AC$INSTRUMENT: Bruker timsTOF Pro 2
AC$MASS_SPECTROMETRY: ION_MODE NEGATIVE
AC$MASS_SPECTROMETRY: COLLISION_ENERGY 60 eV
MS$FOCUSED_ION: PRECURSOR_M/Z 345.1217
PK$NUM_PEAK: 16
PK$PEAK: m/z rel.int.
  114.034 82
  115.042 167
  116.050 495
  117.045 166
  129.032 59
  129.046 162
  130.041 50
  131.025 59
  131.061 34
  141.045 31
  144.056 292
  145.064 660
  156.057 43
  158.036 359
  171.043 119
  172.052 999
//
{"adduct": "[M-H]-", "candidate_formulas": "C17H14N8O (-0.2 ppm), C13H25ClF2N2O2S (-1.0 ppm), C21H21ClF2 (-2.9 ppm); 76 CHNOPSFCl formulas within 10 ppm", "formula": "C17H14N8O", "fragments": "172.052 C9H6N3O-; 144.056 C8H6N3-; 129.046 C8H5N2-; 116.050 C8H6N-; 115.042 C8H5N-", "groups": "amide, benzene ring", "smiles": "Cc1cc(NC(=O)c2ccc(-n3ccnn3)cc2)ccc1-n1cnnn1"}
